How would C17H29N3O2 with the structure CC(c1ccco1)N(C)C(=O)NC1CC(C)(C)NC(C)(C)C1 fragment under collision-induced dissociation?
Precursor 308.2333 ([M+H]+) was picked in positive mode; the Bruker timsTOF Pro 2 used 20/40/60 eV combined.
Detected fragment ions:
strong (>30%): 95.0497 308.2338
medium (5-30%): 81.0706 84.0814 123.1173 126.0918 140.1438 183.1496 235.1447
weak (<5%): 67.0551 141.1026 169.0977 178.1231 214.1916 291.2072
Ion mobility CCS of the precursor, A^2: 174.6
